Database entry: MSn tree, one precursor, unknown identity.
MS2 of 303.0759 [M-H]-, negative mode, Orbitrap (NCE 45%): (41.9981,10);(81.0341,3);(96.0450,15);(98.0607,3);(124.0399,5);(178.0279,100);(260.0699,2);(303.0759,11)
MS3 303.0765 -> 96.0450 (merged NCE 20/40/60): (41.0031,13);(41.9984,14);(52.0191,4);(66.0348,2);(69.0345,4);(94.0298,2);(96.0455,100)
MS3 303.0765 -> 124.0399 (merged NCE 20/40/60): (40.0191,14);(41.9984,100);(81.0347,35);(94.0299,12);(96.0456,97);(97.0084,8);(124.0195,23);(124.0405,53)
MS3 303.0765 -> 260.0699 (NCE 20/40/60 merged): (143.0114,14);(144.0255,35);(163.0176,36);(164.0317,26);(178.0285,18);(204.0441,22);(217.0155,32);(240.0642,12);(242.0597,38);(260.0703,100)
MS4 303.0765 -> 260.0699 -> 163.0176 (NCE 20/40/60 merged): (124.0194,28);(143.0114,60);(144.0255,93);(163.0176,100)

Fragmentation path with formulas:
C13H11F4N2O2- -(C8H5F4NO)-> C5H6NO-
C13H11F4N2O2- -(C7H5F4N)-> C6H6NO2-
C13H11F4N2O2- -(CHNO)-> C12H10F4NO- -(C5H7NO)-> C7H3F4-
1. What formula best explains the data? C13H12F4N2O2
2. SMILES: O=C1CCCC(C(=O)Nc2ccc(F)c(C(F)(F)F)c2)N1
